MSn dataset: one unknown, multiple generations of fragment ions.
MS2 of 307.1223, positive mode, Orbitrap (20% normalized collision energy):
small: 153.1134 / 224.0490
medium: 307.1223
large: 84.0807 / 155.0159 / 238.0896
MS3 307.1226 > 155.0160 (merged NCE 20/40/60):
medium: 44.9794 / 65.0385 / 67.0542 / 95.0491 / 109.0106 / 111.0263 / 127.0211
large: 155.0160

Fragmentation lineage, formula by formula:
C14H19N4O2S+ -(C7H12N4)-> C7H7O2S+
{"adduct": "[M+H]+", "formula": "C14H18N4O2S", "smiles": "Cc1sc(C(=O)O)cc1CN1CCCC(n2cncn2)C1"}
